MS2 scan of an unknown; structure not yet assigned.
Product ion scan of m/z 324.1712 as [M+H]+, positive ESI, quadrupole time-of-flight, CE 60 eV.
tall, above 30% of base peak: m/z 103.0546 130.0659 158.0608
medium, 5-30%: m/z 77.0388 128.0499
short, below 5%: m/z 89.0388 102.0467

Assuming [M+H]+, what neutral mass results? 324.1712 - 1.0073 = 323.1639 Da.
Mass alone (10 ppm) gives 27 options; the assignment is C19H21N3O2, error +1.7 ppm, RDBE 11.
Main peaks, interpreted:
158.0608 C10H8NO+, loss of C9H14N2O
130.0659 C9H8N+, loss of C10H14N2O2; indolylmethyl (quinolinium)
128.0499 C9H6N+, loss of C10H16N2O2
77.0388 C6H5+, loss of C13H17N3O2; phenyl
Parts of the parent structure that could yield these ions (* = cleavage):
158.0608 *C(=O)c1cn(C)c2ccccc12
130.0659 *c1cn(C)c2ccccc12
128.0499 *c1cn(C)c2ccccc12
Identified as COCCN(Cc1ccccn1)C(=O)c1cn(C)c2ccccc12 (molecular formula C19H21N3O2).
